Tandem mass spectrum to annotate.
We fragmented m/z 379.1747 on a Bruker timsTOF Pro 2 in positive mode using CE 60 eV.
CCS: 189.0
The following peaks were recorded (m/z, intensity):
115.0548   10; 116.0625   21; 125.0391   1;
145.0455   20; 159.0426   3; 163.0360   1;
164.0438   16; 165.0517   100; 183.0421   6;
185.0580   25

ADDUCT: [M+H]+
FORMULA: C19H21F3N4O
SMILES: O=C(N1CCCC(Cn2cncn2)C1)C1(c2ccc(C(F)(F)F)cc2)CC1
